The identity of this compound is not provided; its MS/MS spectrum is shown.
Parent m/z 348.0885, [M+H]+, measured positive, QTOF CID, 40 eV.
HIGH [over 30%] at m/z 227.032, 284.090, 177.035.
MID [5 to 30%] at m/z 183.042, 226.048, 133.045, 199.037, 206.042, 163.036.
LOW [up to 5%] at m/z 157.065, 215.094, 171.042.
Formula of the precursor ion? C15H17F3NO3S+. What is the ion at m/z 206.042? C8H7F3NO2+. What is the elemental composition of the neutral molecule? C15H16F3NO3S. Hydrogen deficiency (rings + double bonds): 7. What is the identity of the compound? N-(1-methanesulfinylpropan-2-yl)-2-(trifluoromethyl)-2H-chromene-3-carboxamide. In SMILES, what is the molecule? CC(CS(C)=O)NC(=O)C1=Cc2ccccc2OC1C(F)(F)F.
